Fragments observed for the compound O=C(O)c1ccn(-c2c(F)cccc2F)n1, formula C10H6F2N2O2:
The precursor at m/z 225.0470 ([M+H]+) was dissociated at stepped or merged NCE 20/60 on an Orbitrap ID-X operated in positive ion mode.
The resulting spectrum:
tall	225.047
medium	63.023, 139.023, 141.026, 152.031, 179.042
short	113.020, 125.020
